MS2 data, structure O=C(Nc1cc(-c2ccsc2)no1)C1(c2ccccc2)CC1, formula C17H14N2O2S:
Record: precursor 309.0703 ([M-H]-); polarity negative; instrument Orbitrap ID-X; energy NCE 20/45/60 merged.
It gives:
#mz,Abundance,ion
309.070,100,C17H13N2O2S-
142.066,13,C10H8N-
41.998,12,CNO-
200.072,9,
